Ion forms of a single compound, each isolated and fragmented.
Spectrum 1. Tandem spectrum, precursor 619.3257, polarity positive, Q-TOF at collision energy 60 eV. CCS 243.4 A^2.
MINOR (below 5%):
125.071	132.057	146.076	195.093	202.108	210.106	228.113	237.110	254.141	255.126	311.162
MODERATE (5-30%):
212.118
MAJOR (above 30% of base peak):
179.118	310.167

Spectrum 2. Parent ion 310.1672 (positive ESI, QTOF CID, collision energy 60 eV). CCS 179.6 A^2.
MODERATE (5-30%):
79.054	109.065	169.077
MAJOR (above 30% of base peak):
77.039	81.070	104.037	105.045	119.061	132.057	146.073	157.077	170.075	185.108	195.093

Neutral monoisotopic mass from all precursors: 309.1592 from 619.3257 as [2M+H]+; 309.1599 from 310.1672 as [M+H]+.
1. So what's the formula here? C17H19N5O
2. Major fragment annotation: from the [2M+H]+ precursor, 310.167 C17H20N5O+, 212.118 C13H14N3+, 179.118 C10H15N2O+
3. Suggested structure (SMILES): CCc1nnc(C23CCCC2CN(c2cnccc2C#N)C3)o1
